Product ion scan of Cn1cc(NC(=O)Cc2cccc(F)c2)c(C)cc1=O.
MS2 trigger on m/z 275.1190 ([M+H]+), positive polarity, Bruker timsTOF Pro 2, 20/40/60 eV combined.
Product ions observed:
  m/z (Th)  Intensity        ion
--------------------------------
    94.065          5     C6H8N+
    95.061         11    C5H7N2+
    96.068          5    C5H8N2+
   109.045          8     C7H6F+
   110.057          3
   111.068          3
   121.076          2    C7H9N2+
   122.048          2   C6H6N2O+
   123.056          5
   124.064         12   C6H8N2O+
   138.079         13  C7H10N2O+
   139.087         25
   140.071          3
   165.067         31  C8H9N2O2+
   275.120        100 C15H16FN2O2+
CCS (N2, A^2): 163.3
